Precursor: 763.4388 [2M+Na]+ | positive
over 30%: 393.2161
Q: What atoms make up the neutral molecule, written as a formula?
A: C22H30N2O3
Q: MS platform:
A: Bruker timsTOF Pro 2
Q: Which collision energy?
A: 40 eV
Q: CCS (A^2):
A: 280.4
